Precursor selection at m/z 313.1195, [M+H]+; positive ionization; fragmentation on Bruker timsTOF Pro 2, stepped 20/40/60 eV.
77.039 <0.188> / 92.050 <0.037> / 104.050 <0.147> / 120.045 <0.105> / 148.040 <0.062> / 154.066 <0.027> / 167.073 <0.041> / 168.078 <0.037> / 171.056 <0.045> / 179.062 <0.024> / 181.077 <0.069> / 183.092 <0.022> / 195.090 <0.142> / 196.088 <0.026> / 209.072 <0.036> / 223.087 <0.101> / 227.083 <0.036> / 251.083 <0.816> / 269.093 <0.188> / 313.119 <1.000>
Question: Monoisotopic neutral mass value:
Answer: 312.1110
Question: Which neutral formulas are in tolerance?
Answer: C17H16N2O4 (+3.9 ppm), C12H25ClN2OS2 (+8.1 ppm), C10H13FN8O3 (+8.8 ppm), C17H19ClF2O (+9.5 ppm), C8H15F3N8S (+9.5 ppm); 51 CHNOPSFCl formulas within 10 ppm
Question: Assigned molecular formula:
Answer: C17H16N2O4
Question: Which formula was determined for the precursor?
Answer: C17H17N2O4+
Question: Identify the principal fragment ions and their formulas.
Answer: 269.093 C15H13N2O3+; 251.083 C15H11N2O2+; 227.083 C13H11N2O2+; 223.087 C14H11N2O+; 209.072 C13H9N2O+; 181.077 C12H9N2+; 171.056 C10H7N2O+; 77.039 C6H5+
Question: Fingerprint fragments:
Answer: 77.039 = phenyl
Question: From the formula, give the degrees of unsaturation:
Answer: 11
Question: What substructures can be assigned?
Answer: ester; alcohol; benzene ring; furan; pyrazole
Question: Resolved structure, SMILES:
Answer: Cc1ccc(-c2nn(-c3ccccc3)cc2C(=O)OCCO)o1
